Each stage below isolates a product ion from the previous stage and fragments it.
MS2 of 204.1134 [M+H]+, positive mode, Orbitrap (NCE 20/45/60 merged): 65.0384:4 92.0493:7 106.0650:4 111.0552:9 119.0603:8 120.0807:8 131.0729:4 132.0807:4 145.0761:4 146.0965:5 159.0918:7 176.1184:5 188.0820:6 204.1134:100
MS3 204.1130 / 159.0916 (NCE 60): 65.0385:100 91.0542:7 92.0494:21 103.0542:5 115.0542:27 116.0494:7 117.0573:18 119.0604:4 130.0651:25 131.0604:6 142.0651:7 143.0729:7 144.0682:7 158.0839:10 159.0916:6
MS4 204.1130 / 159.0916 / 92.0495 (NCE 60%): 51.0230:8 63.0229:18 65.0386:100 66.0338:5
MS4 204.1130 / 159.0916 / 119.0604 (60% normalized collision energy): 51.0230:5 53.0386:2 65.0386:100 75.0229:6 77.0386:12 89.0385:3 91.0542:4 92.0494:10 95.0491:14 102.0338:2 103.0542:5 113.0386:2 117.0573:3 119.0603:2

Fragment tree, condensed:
C11H14N3O+, minus CH3NO gives C10H11N2+, minus C4H5N gives C6H6N+
C11H14N3O+, minus CH3NO gives C10H11N2+, minus C3H4 gives C7H7N2+
{"formula": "C11H13N3O", "smiles": "CC1CC(=O)NN=C1c1ccc(N)cc1"}
